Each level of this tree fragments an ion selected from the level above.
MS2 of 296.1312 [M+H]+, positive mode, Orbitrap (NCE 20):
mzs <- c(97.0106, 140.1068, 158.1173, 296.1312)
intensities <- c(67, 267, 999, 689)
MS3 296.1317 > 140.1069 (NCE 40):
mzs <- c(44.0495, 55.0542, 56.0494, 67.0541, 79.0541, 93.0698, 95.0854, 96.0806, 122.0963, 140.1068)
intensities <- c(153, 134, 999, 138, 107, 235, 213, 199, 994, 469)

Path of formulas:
C15H22NO3S+ -(C7H8O2S)-> C8H14NO+
1. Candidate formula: C15H21NO3S
2. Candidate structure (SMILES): O=C(O)CCC1CCN(C(=O)CCc2cccs2)CC1
